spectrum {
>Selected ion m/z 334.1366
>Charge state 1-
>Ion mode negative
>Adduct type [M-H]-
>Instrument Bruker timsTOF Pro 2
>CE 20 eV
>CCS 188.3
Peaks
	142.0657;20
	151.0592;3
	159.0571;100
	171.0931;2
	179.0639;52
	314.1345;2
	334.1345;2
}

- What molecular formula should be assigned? C17H19F2N3O2
- Canonical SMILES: O=C(NCCc1ccc2ccccc2n1)N1CC(F)(F)CC1CO
